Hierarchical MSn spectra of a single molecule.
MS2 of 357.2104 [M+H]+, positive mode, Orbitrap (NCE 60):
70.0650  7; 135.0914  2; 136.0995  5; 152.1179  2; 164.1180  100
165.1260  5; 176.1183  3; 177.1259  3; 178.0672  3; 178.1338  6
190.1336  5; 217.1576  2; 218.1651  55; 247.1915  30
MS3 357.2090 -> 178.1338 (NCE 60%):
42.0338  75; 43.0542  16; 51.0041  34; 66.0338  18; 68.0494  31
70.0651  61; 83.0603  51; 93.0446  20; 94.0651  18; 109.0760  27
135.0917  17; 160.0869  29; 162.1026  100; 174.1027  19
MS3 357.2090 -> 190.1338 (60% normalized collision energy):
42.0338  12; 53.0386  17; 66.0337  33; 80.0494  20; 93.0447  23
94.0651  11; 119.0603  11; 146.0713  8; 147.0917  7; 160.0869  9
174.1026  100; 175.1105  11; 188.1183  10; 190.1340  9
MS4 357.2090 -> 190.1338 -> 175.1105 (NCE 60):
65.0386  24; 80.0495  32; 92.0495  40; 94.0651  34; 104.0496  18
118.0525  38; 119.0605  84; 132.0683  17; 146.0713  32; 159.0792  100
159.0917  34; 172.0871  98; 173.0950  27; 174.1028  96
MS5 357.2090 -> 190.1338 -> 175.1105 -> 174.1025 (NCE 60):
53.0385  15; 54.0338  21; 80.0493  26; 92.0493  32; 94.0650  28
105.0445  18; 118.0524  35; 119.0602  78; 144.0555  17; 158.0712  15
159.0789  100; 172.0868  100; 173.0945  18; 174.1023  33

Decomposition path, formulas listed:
C17H27F2N4O2+ -(C7H11F2NO2)-> C10H16N3+
C17H27F2N4O2+ -(C6H11F2NO2)-> C11H16N3+ -(CH3)-> C10H13N3+ -(H)-> C10H12N3+
Q: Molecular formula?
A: C17H26F2N4O2
Q: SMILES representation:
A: C1CC(N(C)C(=O)COC(F)F)CCN1c1cc(C)nc(C(C)C)n1
